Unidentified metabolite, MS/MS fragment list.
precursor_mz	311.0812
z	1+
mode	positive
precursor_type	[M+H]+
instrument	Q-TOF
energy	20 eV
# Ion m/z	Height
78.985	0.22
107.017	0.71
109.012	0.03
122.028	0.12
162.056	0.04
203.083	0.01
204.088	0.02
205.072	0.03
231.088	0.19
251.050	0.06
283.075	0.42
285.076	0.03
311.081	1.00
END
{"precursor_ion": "C12H15N4O4S+", "formula": "C12H14N4O4S", "rdbe": "8", "smiles": "COC(=O)c1ccc(-c2nnn(CCS(C)(=O)=O)n2)cc1", "name": "methyl 4-[2-(2-methanesulfonylethyl)-2H-1,2,3,4-tetrazol-5-yl]benzoate"}
